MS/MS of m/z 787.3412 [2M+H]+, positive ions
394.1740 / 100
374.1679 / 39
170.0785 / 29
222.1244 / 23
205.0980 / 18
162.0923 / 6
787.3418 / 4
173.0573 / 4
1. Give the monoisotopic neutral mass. 393.1664
2. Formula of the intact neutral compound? C20H22F3N3O2
3. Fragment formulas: 394.1740 C20H23F3N3O2+; 374.1679 C20H22F2N3O2+; 173.0573 C9H8F3+
4. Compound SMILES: CC(NC(=O)NCc1ccc(C(=O)N(C)C)cc1)c1ccc(C(F)(F)F)cc1
5. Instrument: Bruker timsTOF Pro 2
6. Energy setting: 20/40/60 eV combined
7. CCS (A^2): 253.3
